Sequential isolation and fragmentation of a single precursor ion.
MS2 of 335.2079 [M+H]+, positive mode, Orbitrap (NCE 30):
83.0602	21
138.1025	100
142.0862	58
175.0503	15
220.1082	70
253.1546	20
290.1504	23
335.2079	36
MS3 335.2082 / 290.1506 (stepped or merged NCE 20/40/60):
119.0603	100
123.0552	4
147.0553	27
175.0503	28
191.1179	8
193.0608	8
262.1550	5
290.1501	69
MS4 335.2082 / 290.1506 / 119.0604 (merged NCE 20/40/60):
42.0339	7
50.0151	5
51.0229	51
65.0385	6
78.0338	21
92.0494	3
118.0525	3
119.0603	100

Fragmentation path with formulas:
C17H27N4O3+, minus C2H7N gives C15H20N3O3+, minus C8H13NO3 gives C7H7N2+
{"formula": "C17H26N4O3", "smiles": "c1cn(C)c(C2C(C(=O)N3CCOC(C)(C)C3)CC(=O)N2CC)n1"}
